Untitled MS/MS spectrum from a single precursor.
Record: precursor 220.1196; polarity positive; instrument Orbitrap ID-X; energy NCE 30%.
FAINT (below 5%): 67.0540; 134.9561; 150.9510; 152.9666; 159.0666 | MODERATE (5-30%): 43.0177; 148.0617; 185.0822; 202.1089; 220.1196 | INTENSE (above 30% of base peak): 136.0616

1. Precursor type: [M+H]+
2. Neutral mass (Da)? 219.1120
3. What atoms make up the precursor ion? C10H14N5O+
4. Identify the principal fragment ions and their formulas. 202.1089 C10H12N5+; 185.0822 C10H9N4+; 148.0617 C6H6N5+; 136.0616 C5H6N5+
5. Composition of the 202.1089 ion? C10H12N5+
6. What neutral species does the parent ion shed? H2O (water) to 202.1089
7. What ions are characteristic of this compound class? 136.0616 = protonated adenine
8. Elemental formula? C10H13N5O
9. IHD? 7
10. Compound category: Organoheterocyclic compounds > Imidazopyrimidines
11. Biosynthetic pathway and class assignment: Alkaloids; Pseudoalkaloids; Purine alkaloids
12. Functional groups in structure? alcohol, imidazole, pyrimidine
13. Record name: trans-Zeatin
14. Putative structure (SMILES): CC(=CCNc1ncnc2nc[nH]c12)CO
15. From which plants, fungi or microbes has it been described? Zea mays, Solanum lycopersicum, Arabidopsis thaliana, Agrobacterium tumefaciens and 10 more
